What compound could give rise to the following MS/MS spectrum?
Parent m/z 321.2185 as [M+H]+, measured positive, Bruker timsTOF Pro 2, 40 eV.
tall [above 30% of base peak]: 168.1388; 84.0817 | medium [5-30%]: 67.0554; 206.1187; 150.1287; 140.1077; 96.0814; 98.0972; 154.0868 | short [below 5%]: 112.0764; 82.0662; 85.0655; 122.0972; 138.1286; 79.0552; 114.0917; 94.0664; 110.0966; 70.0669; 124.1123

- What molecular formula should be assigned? C18H28N2O3
- Structure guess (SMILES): COc1cc(NC2CCN(CC3(O)CCC3)CC2)cc(OC)c1
